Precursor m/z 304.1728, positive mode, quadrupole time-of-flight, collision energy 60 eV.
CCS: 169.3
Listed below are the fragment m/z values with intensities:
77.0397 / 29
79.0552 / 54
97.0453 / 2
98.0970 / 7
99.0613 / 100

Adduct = [M+H]+
Formula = C15H23F2NO3
Smiles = COC(=O)C(C)N(C(=O)C1CCC(F)(F)CC1)C1CCC1
